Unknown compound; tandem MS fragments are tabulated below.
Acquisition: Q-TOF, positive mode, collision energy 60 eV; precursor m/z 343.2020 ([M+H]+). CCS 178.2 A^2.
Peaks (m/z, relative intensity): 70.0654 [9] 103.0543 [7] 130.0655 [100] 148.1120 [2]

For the [M+H]+ case the neutral comes to 343.2020 - 1.0073 = 342.1947 Da.
formula_candidates=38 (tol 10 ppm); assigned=C20H26N2O3; error=+1.1 ppm; rdbe=9
Fragment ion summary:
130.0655 C9H8N+, loss of C11H19NO3; indolylmethyl (quinolinium)
103.0543 C8H7+, loss of C12H20N2O3
70.0654 C4H8N+, loss of C16H19NO3; pyrrolinium (proline/pyrrolidine immonium)
Suggested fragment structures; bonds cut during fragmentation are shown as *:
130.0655 *Cc1c[nH]c2ccccc12
70.0654 *C1CCCN1*
Matched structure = 1-[2-(4-hydroxy-4-methyloxan-3-yl)pyrrolidin-1-yl]-2-(1H-indol-3-yl)ethan-1-one, C20H26N2O3, CC1(O)CCOCC1C1CCCN1C(=O)Cc1c[nH]c2ccccc12
